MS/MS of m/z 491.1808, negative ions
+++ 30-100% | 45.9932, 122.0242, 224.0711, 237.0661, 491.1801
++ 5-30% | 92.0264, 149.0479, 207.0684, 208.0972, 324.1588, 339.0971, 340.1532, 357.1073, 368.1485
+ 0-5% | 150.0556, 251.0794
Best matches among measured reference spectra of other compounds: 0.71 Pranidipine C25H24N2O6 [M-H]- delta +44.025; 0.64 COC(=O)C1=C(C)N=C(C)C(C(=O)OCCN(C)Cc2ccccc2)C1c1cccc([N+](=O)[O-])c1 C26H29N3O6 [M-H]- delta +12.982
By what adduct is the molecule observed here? [M-H]-
Uncharged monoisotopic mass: 492.1897
Identify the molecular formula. C27H28N2O7
Major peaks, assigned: 357.1073 C18H17N2O6-; 237.0661 C14H9N2O2-; 207.0684 C14H9NO-; 122.0242 C6H4NO2-; 45.9932 NO2-
What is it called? cilnidipine
Compound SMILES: COCCOC(=O)C1=C(C)NC(C)=C(C(=O)OCC=Cc2ccccc2)C1c1cccc([N+](=O)[O-])c1
Instrument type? Orbitrap ID-X, MSn scans merged into one pseudo-MS2
Energy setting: NCE 20/30/40/60 merged
